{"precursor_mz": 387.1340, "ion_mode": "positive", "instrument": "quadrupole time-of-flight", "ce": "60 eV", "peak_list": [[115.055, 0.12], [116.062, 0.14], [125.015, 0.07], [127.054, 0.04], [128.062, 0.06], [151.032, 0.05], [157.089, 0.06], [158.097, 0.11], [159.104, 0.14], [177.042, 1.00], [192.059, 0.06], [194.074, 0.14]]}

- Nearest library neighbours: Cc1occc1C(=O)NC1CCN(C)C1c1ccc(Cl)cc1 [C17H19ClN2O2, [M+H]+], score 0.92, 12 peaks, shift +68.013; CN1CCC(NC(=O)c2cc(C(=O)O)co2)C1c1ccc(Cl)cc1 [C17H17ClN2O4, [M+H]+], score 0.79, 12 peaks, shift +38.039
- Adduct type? [M+H]+
- Write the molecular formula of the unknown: C18H19ClN6O2
- Which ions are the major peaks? 194.074 C11H13ClN+; 177.042 C7H5N4O2+; 116.062 C9H8+
- Diagnostic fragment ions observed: 125.015 = chlorobenzyl
- functional_groups: amide, tertiary amine, benzene ring, pyrrolidine, pyrazole, pyrimidine, aryl chloride
- Annotation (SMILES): c1cc(Cl)ccc1C1C(NC(=O)c2nn(C)c3c(=O)[nH]cnc23)CCN1C
